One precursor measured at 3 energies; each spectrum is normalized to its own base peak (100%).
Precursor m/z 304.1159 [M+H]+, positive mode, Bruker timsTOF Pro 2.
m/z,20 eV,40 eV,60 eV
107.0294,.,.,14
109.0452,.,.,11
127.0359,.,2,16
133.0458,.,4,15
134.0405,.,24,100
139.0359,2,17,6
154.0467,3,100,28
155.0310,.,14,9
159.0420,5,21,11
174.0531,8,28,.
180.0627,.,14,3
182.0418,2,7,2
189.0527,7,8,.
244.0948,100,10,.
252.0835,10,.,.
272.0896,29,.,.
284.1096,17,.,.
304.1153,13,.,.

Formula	C14H16F3NO3
Smiles	COC(C(=O)NC1CC(O)C1)c1ccccc1C(F)(F)F
Name	2-methoxy-N-[(1r,3r)-3-hydroxycyclobutyl]-2-[2-(trifluoromethyl)phenyl]acetamide
